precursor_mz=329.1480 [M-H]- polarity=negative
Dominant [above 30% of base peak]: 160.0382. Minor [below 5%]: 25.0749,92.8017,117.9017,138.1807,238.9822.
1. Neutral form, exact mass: 330.1555
2. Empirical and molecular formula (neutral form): C16H21F3N2O2
3. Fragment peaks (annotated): 160.0382 C7H5F3N-
4. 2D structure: CC(C)(O)C(=O)NC1CCN(c2cccc(C(F)(F)F)c2)CC1
5. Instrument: Bruker timsTOF Pro 2
6. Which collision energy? 60 eV
7. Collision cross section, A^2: 200.7
